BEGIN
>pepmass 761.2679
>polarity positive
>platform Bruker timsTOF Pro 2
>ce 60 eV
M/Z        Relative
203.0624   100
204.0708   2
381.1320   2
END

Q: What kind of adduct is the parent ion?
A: [2M+H]+
Q: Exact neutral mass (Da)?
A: 380.1285
Q: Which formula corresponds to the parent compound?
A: C20H17FN4O3
